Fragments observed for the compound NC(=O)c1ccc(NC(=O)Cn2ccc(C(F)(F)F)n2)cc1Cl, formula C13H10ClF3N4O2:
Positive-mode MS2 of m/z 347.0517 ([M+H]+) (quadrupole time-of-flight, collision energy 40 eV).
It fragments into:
intense (30-100%): 149.0325 [C5H4F3N2+] 154.0059 [C7H5ClNO+]. moderate (5-30%): 101.0200 106.0403 [C5H4N3+] 154.9898 166.0057 [C8H5ClNO+] 183.0322 [C8H8ClN2O+].
CCS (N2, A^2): 176.5
